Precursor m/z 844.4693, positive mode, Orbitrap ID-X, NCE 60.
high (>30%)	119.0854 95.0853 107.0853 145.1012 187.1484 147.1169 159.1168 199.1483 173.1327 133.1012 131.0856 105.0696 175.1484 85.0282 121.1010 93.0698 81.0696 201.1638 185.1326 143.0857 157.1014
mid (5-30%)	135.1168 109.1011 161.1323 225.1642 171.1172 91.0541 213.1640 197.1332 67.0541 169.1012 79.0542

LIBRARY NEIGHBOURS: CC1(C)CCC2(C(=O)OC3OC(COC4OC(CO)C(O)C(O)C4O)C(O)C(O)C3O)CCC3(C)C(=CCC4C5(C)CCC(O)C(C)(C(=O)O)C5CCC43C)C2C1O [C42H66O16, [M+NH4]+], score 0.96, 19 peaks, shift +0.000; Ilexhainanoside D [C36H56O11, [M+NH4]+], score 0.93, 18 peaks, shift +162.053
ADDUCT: [M+NH4]+
FORMULA: C42H66O16
FRAGMENTS: 187.1484 C14H19+, 145.1012 C11H13+, 119.0854 C9H11+, 107.0853 C8H11+, 95.0853 C7H11+
CLASS: Prenol lipids / Terpene glycosides
SMILES: C12(C)CCC3(C(=O)OC4OC(COC5OC(CO)C(O)C(O)C5O)C(O)C(O)C4O)CCC(C)C(C)(O)C3C1=CCC1C3(C)CCC(O)C(C)(C(=O)O)C3CCC12C
